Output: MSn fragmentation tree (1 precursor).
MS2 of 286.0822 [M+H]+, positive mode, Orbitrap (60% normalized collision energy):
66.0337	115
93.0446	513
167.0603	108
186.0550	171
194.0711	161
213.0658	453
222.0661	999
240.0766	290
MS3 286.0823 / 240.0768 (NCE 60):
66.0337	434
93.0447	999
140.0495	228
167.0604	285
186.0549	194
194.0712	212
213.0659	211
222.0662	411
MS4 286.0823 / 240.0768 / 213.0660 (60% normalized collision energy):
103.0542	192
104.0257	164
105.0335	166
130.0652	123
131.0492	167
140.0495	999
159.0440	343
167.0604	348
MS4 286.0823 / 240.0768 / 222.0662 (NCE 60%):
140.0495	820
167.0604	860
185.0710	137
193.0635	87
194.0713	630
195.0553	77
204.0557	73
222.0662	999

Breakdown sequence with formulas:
C14H12N3O4+, minus CH2O2 gives C13H10N3O2+, minus CHN gives C12H9N2O2+
C14H12N3O4+, minus CH2O2 gives C13H10N3O2+, minus H2O gives C13H8N3O+
Top-ranked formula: C14H11N3O4
Name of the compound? phathalic-anhydride L-histidine
Output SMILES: O=C(O)C(Cc1cnc[nH]1)N1C(=O)c2ccccc2C1=O
